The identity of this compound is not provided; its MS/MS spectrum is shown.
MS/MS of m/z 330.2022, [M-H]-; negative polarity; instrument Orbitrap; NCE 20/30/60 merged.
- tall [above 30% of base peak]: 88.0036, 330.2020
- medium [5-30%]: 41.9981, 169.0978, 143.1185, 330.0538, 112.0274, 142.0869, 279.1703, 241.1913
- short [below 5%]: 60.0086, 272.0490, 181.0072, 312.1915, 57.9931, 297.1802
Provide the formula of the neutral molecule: C15H29N3O5
Class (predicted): Organic oxygen compounds > Organooxygen compounds > Alcohols and polyols
Groups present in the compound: amide, alcohol
Predicted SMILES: CNC(=O)C(NC(=O)C(CC(C)C)C(O)C(=O)NO)C(C)(C)C
So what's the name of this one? Marimastat
